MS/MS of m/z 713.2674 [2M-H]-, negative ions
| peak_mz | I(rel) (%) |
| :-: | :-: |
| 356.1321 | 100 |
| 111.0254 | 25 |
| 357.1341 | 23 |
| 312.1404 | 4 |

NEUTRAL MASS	357.1376
FORMULA	C20H20FNO4
PRECURSOR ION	C40H39F2N2O8-
FRAGMENTS	312.1404 C19H19FNO2-, 111.0254 C6H4FO-
GROUPS	carboxylic acid; amide; benzene ring; piperidine; aryl fluoride
SMILES	O=C(COc1ccc(F)cc1)N1CCC(C(=O)O)(c2ccccc2)CC1
NAME	1-[2-(4-fluorophenoxy)acetyl]-4-phenylpiperidine-4-carboxylic acid
INSTRUMENT	Bruker timsTOF Pro 2
COLLISION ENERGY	20 eV
CCS	269.0
